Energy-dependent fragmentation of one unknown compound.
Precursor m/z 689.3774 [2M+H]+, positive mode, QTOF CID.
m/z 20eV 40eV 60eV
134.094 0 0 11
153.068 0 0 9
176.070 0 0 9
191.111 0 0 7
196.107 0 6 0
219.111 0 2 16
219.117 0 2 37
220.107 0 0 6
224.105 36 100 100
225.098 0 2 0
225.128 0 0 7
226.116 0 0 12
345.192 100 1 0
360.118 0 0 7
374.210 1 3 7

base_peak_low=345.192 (C18H25N4O3+); base_peak_high=224.105 (C10H14N3O3+)
Q: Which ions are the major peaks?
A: 345.192 C18H25N4O3+; 224.105 C10H14N3O3+; 134.094 C9H12N+
Q: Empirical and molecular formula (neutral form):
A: C18H24N4O3
Q: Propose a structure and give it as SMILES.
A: c1ccc(C)c(C)c1NC(=O)CN(C)C(=O)c1cc(CN(C)C)on1
